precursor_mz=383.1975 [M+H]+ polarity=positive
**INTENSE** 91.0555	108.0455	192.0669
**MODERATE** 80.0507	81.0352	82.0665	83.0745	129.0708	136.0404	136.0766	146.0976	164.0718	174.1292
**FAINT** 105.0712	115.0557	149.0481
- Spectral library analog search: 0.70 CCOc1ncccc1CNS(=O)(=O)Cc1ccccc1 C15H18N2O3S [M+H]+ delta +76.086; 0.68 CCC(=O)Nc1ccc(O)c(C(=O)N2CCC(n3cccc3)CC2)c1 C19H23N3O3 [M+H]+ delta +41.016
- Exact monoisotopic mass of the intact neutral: 382.1893
- Proposed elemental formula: C22H26N2O4
- Groups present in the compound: amide, phenol, alcohol, benzene ring, piperidine
- Structure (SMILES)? CCC(=O)Nc1ccc(O)c(C(=O)N2CCCC(CO)(c3ccccc3)C2)c1
- Instrument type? Bruker timsTOF Pro 2
- Energy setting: 60 eV
- Collision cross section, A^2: 194.0
